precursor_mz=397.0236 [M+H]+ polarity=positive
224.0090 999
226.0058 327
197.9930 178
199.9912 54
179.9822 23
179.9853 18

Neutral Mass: 396.0158
Formula: C14H12ClF3N2O4S
Precursor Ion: C14H13ClF3N2O4S+
Fragments: 224.0090 C8H6ClF3NO+; 197.9930 C6H4ClF3NO+
Rdbe: 8
Groups: sulfonamide, benzene ring, pyridine, trifluoromethyl, aryl chloride
Smiles: NS(=O)(=O)c1ccc(OCCn2cc(C(F)(F)F)cc(Cl)c2=O)cc1
Name: 4-{2-[3-chloro-2-oxo-5-(trifluoromethyl)-1,2-dihydropyridin-1-yl]ethoxy}benzene-1-sulfonamide
Instrument: Bruker timsTOF Pro 2
Collision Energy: 20/40/60 eV combined
Ccs: 172.8
